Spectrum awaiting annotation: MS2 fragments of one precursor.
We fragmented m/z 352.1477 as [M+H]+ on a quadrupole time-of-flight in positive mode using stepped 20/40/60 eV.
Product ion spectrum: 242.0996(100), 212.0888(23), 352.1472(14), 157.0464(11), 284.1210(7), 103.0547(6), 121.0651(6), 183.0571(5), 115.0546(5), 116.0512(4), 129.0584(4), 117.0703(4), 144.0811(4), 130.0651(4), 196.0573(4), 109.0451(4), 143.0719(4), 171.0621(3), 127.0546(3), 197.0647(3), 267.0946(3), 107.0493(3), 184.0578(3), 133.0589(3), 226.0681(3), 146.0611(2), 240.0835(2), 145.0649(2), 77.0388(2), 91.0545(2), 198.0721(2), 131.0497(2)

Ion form [M+H]+; neutral M computed as 352.1477 - 1.0073 = 351.1404.
Accurate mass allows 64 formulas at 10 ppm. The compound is C17H19F2N3O3 (+2.8 ppm, 9 rings plus double bonds).
Fragment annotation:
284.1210 C13H16F2N3O2+, loss of C4H4O
242.0996 C12H14F2NO2+, loss of C5H6N2O
212.0888 C11H12F2NO+, loss of C6H8N2O2
157.0464 C8H7F2O+, loss of C9H13N3O2
121.0651 C8H9O+, loss of C9H11F2N3O2
115.0546 C9H7+, loss of C8H13F2N3O3
103.0547 C8H7+, loss of C9H13F2N3O3
Assign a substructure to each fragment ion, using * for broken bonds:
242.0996 *CN1CCOC(c2cccc(OC(F)F)c2)C1
157.0464 *C(*)c1cccc(OC(F)F)c1
What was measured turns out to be FC(F)Oc1cccc(C2CN(Cc3noc(C4CC4)n3)CCO2)c1, i.e. C17H19F2N3O3.
